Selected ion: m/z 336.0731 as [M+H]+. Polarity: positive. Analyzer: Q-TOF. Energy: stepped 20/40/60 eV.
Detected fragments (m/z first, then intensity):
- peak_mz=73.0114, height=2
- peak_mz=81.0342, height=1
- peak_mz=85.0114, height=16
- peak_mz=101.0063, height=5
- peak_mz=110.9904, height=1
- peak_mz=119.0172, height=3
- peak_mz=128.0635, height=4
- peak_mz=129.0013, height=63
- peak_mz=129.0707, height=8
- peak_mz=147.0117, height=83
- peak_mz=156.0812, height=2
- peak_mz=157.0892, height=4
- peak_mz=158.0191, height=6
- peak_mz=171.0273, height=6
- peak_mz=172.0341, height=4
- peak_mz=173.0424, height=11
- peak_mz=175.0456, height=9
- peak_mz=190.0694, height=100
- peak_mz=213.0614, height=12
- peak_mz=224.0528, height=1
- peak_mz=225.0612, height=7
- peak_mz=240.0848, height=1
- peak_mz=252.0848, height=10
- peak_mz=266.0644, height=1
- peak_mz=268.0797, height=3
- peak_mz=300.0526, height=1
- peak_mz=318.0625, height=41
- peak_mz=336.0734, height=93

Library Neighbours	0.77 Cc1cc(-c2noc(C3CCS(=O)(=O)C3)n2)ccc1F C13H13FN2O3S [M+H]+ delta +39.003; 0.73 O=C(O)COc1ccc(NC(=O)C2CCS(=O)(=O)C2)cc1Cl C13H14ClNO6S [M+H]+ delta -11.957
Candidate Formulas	C16H17NO3S2 (+2.5 ppm), C9H14FN7O2S2 (+7.1 ppm), C13H19ClNO5P (-9.3 ppm); 84 CHNOPSFCl formulas within 10 ppm
Formula	C16H17NO3S2
Fragments	318.0625 C16H16NO2S2+; 190.0694 C11H12NS+; 147.0117 C5H7O3S+; 129.0013 C5H5O2S+; 85.0114 C4H5S+
Groups	amide, sulfone, benzene ring, thiophene
Smiles	Cc1ccsc1-c1cccc(NC(=O)C2CCS(=O)(=O)C2)c1
